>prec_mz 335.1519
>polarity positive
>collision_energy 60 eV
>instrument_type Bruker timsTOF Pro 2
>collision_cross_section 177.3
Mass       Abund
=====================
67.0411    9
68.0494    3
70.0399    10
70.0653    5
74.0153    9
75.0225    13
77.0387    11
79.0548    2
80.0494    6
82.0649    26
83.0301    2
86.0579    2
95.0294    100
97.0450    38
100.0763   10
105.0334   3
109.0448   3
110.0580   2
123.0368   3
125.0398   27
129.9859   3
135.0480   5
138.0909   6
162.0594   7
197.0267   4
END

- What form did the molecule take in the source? [M+H]+
- Theoretical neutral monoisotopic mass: 334.1441
- Which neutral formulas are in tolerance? C16H19FN4O3 (+1.5 ppm), C14H24FN2O4P (-3.4 ppm), C10H20FN8O2P (+4.6 ppm), C11H19F5N4O2 (+5.4 ppm), C13H25F3O4S (+6.2 ppm); 54 CHNOPSFCl formulas within 10 ppm
- From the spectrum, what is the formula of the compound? C16H19FN4O3
- Fragment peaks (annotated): 125.0398 C7H6FO+, 100.0763 C5H10NO+, 97.0450 C6H6F+, 95.0294 C6H4F+, 82.0649 C5H8N+, 77.0387 C6H5+, 75.0225 C6H3+, 70.0399 C2H4N3+
- Identify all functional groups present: amide; alcohol; benzene ring; pyrrolidine; aryl fluoride
- 2D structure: O=C(CCOc1ccc(F)cc1)N1CCC(O)(Cn2ccnn2)C1
